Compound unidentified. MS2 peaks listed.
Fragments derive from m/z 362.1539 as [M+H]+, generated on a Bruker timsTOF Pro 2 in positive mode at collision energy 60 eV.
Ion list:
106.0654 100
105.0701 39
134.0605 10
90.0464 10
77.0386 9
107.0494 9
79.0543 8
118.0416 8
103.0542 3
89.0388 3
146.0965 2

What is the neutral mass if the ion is [M+H]+? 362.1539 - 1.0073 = 361.1466 Da.
Mass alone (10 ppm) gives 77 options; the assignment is C18H23N3O3S, error +1.7 ppm, RDBE 9.
How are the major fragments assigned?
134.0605 C8H8NO+, loss of C10H16N2O2S
107.0494 C7H7O+, loss of C11H17N3O2S
106.0654 C7H8N+, loss of C11H16N2O3S
90.0464 C7H6+, loss of C11H18N3O3S
79.0543 C6H7+, loss of C12H17N3O3S
77.0386 C6H5+, loss of C12H19N3O3S; phenyl
So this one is 4-[(3,5-dimethyl-1H-pyrazol-1-yl)methyl]-N-(3-methyl-1,1-dioxo-1lambda6-thiolan-3-yl)benzamide, C18H23N3O3S, with SMILES Cc1cc(C)n(Cc2ccc(C(=O)NC3(C)CCS(=O)(=O)C3)cc2)n1.
